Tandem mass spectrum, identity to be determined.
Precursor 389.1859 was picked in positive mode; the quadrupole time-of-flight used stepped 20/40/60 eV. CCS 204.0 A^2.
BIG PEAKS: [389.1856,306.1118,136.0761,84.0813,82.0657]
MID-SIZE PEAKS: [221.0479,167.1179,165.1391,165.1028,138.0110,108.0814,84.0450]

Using [M+H]+, the arithmetic 389.1859 - 1.0073 gives 388.1786 Da for M.
Of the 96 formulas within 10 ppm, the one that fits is C19H25ClN6O (+2.0 ppm, RDBE 10).
Identify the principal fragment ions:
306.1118 C14H17ClN5O+, loss of C5H9N
221.0479 C11H10ClN2O+, loss of C8H16N4
138.0110 C7H5ClN+, loss of C12H21N5O
84.0813 C5H10N+, loss of C14H16ClN5O; tetrahydropyridinium (piperidine type)
84.0450 C4H6NO+, loss of C15H20ClN5
82.0657 C5H8N+, loss of C14H18ClN5O
Proposed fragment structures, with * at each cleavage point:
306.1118 *n1nnc(C(=O)N2CCN(c3ccc(Cl)cc3)CC2)c1C
221.0479 *C(=O)N1CCN(c2ccc(Cl)cc2)CC1
84.0813 *C1CCNCC1
82.0657 *C1CCNCC1
Hence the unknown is Cc1c(C(=O)N2CCN(c3ccc(Cl)cc3)CC2)nnn1C1CCNCC1, corresponding to C19H25ClN6O.
